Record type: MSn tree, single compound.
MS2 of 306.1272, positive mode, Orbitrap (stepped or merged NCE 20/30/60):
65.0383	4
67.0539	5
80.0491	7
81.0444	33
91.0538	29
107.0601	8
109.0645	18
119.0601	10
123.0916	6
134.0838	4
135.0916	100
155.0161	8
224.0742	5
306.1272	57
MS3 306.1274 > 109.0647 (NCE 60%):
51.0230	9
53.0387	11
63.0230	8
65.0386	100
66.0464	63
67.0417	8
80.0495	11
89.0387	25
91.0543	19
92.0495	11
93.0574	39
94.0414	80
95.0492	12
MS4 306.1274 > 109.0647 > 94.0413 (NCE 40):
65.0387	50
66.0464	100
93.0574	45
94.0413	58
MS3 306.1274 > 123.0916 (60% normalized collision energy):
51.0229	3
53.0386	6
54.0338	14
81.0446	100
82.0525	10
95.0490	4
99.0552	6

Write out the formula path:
C15H20N3O2S+ -(C8H9NO2S)-> C7H11N2+
ADDUCT: [M+H]+
FORMULA: C15H19N3O2S
SMILES: Cc1cccc(S(=O)(=O)N2CCCCC2c2ccn[nH]2)c1
